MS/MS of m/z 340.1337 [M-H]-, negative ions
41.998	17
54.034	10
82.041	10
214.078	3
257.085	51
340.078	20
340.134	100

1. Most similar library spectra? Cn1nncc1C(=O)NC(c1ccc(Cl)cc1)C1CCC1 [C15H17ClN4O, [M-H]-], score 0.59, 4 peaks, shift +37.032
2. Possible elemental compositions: C13H17F2N7O2 (-0.6 ppm), C13H25F2N3OS2 (+0.8 ppm), C16H16FN7O (+2.8 ppm); 27 CHNOPSFCl formulas within 5 ppm
3. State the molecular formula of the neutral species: C16H16FN7O
4. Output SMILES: n1ncc(C(=O)NC2CCc3nnc(-c4ccc(F)cc4)n3C2)n1C
5. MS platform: Orbitrap ID-X
6. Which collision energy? 20% (normalized)
